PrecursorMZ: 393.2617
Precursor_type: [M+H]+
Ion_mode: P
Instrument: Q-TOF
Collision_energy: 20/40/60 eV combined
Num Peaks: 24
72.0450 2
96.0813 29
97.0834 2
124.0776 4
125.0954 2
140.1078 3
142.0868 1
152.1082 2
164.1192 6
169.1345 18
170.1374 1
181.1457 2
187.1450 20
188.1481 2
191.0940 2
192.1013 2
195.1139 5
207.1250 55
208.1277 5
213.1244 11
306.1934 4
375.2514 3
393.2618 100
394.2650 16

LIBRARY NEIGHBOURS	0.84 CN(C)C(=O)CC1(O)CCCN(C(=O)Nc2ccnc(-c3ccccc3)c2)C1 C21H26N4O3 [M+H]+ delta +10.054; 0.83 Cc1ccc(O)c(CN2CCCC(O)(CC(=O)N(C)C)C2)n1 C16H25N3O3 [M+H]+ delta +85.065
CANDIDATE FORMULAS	C19H32N6O3 (+2.1 ppm), C18H37ClN4O3 (-2.5 ppm), C24H34F2O2 (+4.4 ppm), C21H41FOS2 (-9.8 ppm); 33 CHNOPSFCl formulas within 10 ppm
FORMULA	C19H32N6O3
FRAGMENTS	207.1250 C10H15N4O+; 187.1450 C9H19N2O2+; 96.0813 C6H10N+
SMILES	CC(C)c1nnc2n1CC(NC(=O)N1CCCC(O)(CC(=O)N(C)C)C1)CC2
